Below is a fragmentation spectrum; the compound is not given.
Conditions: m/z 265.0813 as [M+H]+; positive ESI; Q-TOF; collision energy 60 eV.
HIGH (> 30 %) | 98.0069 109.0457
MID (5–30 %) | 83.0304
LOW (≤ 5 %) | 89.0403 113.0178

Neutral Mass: 264.0733
Precursor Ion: C13H14FN2OS+
Fragments: 109.0457 C7H6F+
Diagnostic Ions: 109.0457 = fluorobenzyl
Formula: C13H13FN2OS
Rdbe: 8
Groups: amide, benzene ring, thiazole, aryl fluoride
Smiles: CCNC(=O)c1cnc(Cc2ccc(F)cc2)s1
